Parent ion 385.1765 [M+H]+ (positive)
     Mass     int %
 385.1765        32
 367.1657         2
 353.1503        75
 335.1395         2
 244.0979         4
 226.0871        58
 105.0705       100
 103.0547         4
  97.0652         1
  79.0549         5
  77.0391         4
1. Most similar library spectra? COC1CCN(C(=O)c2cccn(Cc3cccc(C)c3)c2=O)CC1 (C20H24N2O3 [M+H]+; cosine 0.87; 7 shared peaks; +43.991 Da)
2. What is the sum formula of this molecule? C21H24N2O5
3. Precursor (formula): C21H25N2O5+
4. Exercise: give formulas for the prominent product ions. 353.1503 C20H21N2O4+, 226.0871 C14H12NO2+, 105.0705 C8H9+
5. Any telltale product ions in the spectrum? 77.0391 = phenyl
6. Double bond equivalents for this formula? 11
7. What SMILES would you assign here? O(C)C1(CNC(=O)c2cccn(Cc3cccc(C)c3)c2=O)CC(C(=O)O)C1
8. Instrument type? Bruker timsTOF Pro 2
9. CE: 20/40/60 eV combined
10. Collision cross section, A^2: 200.4
